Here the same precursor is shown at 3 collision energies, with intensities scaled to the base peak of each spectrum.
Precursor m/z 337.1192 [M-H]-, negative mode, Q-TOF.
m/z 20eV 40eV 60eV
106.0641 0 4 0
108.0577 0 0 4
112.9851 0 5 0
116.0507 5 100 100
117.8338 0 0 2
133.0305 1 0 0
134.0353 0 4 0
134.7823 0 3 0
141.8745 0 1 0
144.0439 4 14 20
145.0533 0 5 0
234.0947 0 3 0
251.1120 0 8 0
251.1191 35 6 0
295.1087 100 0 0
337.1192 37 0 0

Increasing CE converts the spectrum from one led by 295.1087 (C17H15N2O3-) to one led by 116.0507 (C8H6N-).
- Peak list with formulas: 295.1087 C17H15N2O3-, 251.1191 C16H15N2O-, 144.0439 C9H6NO-, 116.0507 C8H6N-
- Molecular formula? C19H18N2O4
- Connectivity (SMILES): c1ccc2c(c1)N(C(C)=O)C(C(=O)NCc1cccc(C(=O)O)c1)C2
